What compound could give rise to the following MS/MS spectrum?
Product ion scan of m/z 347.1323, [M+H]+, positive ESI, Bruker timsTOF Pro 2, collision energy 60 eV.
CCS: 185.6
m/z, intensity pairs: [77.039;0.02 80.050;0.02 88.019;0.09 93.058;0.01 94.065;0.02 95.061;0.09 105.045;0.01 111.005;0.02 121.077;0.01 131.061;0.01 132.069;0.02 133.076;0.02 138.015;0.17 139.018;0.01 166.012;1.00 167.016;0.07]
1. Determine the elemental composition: C17H16F2N4O2
2. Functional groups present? amide; alcohol; nitrile; benzene ring; pyrrolidine; pyrazole; aryl fluoride
3. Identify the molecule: 3,5-difluoro-4-[(3S,4R)-3-(hydroxymethyl)-4-(1-methyl-1H-pyrazol-4-yl)pyrrolidine-1-carbonyl]benzonitrile
4. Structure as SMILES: C(O)C1CN(C(=O)c2c(F)cc(C#N)cc2F)CC1c1cnn(C)c1
